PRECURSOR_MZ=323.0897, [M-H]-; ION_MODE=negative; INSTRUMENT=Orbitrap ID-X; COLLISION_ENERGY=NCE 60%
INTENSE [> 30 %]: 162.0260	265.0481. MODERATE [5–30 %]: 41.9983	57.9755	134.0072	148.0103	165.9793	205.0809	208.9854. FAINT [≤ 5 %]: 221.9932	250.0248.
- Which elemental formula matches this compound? C15H20N2O2S2
- Functional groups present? thiophene; pyrimidine
- Structure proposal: CC(C)Cn1c(=S)[nH]c2sc3c(c2c1=O)CC(C)(C)OC3
